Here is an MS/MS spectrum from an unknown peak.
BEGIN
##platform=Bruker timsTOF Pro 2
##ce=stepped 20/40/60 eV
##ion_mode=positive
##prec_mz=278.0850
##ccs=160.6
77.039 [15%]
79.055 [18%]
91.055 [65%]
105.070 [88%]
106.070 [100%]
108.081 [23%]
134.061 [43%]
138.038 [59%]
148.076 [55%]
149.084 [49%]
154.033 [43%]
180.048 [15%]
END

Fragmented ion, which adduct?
[M+H]+
Assign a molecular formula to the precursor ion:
C14H16NO3S+
Precursor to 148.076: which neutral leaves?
C5H6O2S
State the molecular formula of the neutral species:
C14H15NO3S
Rings/DBs:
8
Best-matching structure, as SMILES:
O=S(CC(=O)Nc1ccc(C)cc1)c1ccoc1C
